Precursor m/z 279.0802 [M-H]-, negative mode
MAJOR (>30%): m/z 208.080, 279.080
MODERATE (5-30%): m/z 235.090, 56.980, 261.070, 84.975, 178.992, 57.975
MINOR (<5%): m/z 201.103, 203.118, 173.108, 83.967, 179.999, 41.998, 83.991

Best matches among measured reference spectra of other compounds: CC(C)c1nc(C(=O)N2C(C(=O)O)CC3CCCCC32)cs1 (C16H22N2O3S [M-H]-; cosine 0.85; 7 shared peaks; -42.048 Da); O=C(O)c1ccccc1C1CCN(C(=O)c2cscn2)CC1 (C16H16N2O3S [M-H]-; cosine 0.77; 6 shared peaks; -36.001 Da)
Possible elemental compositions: C13H16N2O3S (-2.5 ppm), C15H17ClO3 (+3.1 ppm), C13H19ClF2S (+3.8 ppm); 17 CHNOPSFCl formulas within 5 ppm
Candidate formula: C13H16N2O3S
Identify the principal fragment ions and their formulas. 261.070 C13H13N2O2S-, 235.090 C12H15N2OS-, 208.080 C11H14NOS-
Functional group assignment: carboxylic acid, amide, pyrrolidine, thiazole
SMILES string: N1(C(=O)c2cscn2)C(C(=O)O)CC2CCCCC21
MS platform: Orbitrap ID-X, MSn scans merged into one pseudo-MS2
CE: stepped or merged NCE 20/30/40/60
